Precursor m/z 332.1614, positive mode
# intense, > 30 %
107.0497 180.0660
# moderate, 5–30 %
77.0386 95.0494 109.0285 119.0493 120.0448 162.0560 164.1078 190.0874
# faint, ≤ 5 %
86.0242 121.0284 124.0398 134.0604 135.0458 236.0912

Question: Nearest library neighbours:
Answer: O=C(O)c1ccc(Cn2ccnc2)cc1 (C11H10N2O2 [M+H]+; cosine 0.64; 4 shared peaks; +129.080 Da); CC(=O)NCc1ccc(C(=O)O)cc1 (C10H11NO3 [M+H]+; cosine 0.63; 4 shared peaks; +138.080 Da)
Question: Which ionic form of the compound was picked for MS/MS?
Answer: [M+H]+
Question: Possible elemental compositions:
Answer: C17H21N3O4 (+2.8 ppm), C14H25ClF3NO2 (+4.6 ppm), C11H22N7O3P (+5.9 ppm), C12H21F4N3O3 (+6.7 ppm); 44 CHNOPSFCl formulas within 10 ppm
Question: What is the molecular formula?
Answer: C17H21N3O4
Question: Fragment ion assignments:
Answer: 190.0874 C11H12NO2+; 180.0660 C9H10NO3+; 120.0448 C7H6NO+; 109.0285 C6H5O2+; 95.0494 C6H7O+
Question: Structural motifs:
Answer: carboxylic acid, amide, furan, pyrazole
Question: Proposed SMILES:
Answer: Cc1cc(C)n(Cc2ccc(C(=O)NC3(CC(=O)O)CCC3)o2)n1
Question: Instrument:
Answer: Bruker timsTOF Pro 2
Question: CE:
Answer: 40 eV
Question: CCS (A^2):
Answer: 179.1
